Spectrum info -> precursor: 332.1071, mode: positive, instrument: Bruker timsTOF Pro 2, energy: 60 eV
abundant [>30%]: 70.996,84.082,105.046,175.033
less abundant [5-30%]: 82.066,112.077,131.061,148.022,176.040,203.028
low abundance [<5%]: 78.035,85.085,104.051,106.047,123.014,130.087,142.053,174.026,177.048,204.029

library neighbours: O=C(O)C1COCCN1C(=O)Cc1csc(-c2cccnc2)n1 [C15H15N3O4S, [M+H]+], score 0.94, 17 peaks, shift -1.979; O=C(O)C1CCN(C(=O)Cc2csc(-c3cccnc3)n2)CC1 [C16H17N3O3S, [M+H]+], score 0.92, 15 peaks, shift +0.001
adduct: [M+H]+
neutral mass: 331.0991
formula: C16H17N3O3S
fragments: 203.028 C10H7N2OS+, 175.033 C9H7N2S+, 112.077 C6H10NO+, 84.082 C5H10N+, 82.066 C5H8N+
smiles: CC1(C(=O)O)CCN(C(=O)Cc2csc(-c3cccnc3)n2)C1
